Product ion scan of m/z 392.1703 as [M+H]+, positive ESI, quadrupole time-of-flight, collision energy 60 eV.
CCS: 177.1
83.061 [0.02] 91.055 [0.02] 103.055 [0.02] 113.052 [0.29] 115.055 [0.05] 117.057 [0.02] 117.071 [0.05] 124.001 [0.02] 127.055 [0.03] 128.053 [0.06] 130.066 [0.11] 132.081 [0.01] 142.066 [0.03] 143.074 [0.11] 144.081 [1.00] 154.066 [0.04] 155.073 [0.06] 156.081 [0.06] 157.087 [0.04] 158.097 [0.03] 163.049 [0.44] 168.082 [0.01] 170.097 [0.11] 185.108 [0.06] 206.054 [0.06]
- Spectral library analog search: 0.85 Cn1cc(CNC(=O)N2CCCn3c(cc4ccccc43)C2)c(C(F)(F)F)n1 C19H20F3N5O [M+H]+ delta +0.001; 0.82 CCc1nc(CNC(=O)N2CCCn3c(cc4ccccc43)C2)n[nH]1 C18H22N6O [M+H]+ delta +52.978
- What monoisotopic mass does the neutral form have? 391.1620
- Give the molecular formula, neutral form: C19H20F3N5O
- Best-matching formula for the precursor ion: C19H21F3N5O+
- Loss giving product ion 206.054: C12H14N2
- Predicted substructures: urea; benzene ring; indole; pyrazole; trifluoromethyl
- Deduced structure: Cn1cc(C(NC(=O)N2CCCn3c(cc4ccccc43)C2)C(F)(F)F)cn1
- Any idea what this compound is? N-[2,2,2-trifluoro-1-(1-methyl-1H-pyrazol-4-yl)ethyl]-1H,2H,3H,4H,5H-[1,4]diazepino[1,2-a]indole-2-carboxamide
